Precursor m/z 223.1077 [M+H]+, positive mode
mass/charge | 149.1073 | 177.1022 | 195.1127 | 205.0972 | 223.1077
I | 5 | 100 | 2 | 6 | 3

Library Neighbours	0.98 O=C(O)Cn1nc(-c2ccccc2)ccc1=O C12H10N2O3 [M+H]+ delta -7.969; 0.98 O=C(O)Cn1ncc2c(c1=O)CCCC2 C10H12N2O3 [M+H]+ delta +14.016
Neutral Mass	222.1004
Candidate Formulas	C11H14N2O3 (-0.1 ppm), C9H16F2N2S (+0.9 ppm), C6H15ClN6O (+3.8 ppm)
Formula	C11H14N2O3
Smiles	O=C(O)Cn1nc2c(cc1=O)CCCCC2
Instrument	Orbitrap ID-X
Collision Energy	NCE 30%
